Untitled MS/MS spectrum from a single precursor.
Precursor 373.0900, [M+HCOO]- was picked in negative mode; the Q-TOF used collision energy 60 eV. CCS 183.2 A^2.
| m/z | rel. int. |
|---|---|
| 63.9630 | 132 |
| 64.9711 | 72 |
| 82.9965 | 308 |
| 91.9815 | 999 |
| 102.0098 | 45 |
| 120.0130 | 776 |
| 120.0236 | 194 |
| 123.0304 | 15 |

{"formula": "C14H20N2O3S2", "smiles": "O=C(CCN1CCCS1(=O)=O)NC(c1cccs1)C1CC1"}
